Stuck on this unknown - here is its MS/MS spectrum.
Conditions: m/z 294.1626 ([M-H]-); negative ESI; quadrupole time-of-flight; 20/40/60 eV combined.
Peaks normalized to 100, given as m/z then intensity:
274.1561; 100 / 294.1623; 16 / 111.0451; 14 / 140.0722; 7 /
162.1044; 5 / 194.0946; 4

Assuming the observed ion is [M-H]-, M is 294.1626 + 1.0073 = 295.1699 Da.
formula_candidates=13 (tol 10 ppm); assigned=C15H22FN3O2; error=+0.9 ppm; rdbe=6
Fragment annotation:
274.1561 C15H20N3O2-, loss of hydrogen fluoride (FH)
140.0722 C7H10NO2-, loss of C8H11FN2
111.0451 C6H7O2-, loss of C9H14FN3
Substructure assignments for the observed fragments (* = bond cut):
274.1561 *CC1(C(=O)NC2CCCc3nn(C)cc32)CCOCC1
140.0722 *CC1(C(=O)N*)CCOCC1
111.0451 *C(=O)C1(*)CCOCC1
Hence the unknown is Cn1cc2c(n1)CCCC2NC(=O)C1(CF)CCOCC1, corresponding to C15H22FN3O2.
